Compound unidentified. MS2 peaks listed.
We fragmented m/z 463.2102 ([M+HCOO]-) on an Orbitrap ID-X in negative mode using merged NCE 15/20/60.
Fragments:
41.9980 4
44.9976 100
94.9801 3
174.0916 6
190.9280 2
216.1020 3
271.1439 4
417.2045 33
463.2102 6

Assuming [M+HCOO]-, subtracting the adduct gives 463.2102 - 44.9982 = 418.2120 Da for the neutral.
58 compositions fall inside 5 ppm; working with C23H26N6O2 (+0.7 ppm; RDBE 14).
Going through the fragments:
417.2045 C23H25N6O2-, loss of formic acid from the adduct (CH2O2)
271.1439 C16H19N2O2-, loss of C8H8N4O2
216.1020 C13H14NO2-, loss of C11H13N5O2
174.0916 C11H12NO-, loss of C13H15N5O3
41.9980 CNO-, loss of C23H27N5O3; cyanate
Fragments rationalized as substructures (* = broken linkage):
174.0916 *c1ccc(C)c(N2CCCC2=O)c1
Final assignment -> 4-METHYL-3-(2-OXOPYRROLIDIN-1-YL)-N-(1-{[1,2,4]TRIAZOLO[4,3-A]PYRIDIN-3-YL}PIPERIDIN-4-YL)BENZAMIDE, C23H26N6O2, C1CCN(c2cc(C(=O)NC3CCN(c4nnc5ccccn45)CC3)ccc2C)C1=O
